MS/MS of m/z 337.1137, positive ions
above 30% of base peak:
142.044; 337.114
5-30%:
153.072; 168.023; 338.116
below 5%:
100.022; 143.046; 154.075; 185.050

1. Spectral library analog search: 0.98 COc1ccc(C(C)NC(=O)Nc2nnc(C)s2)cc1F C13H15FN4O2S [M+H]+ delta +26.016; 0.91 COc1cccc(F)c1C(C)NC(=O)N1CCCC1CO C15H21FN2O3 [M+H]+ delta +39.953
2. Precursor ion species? [M+H]+
3. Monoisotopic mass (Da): 336.1056
4. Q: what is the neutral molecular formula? C15H17FN4O2S
5. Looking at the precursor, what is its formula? C15H18FN4O2S+
6. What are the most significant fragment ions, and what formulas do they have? 168.023 C6H6N3OS+; 153.072 C9H10FO+; 142.044 C5H8N3S+
7. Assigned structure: c1(NC(=O)NC(C)c2ccc(OC)c(F)c2)nnc(C2CC2)s1
8. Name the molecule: 3-(5-cyclopropyl-1,3,4-thiadiazol-2-yl)-1-[1-(3-fluoro-4-methoxyphenyl)ethyl]urea
9. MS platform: Bruker timsTOF Pro 2
10. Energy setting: 20 eV
11. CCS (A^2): 181.6
